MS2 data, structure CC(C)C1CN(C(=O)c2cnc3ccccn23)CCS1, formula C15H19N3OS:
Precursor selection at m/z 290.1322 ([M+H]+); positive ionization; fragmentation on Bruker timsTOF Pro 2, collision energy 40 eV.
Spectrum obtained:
mz,intensity,formula
78.034,140,
88.022,27,C3H6NS+
105.045,66,
116.017,71,C4H6NOS+
118.053,96,C7H6N2+
119.061,498,C7H7N2+
132.067,70,
144.084,26,C7H14NS+
145.039,111,C8H5N2O+
147.055,320,C8H7N2O+
174.067,999,C9H8N3O+
188.082,137,C10H10N3O+
214.097,94,C12H12N3O+
290.133,783,C15H20N3OS+
CCS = 168.8
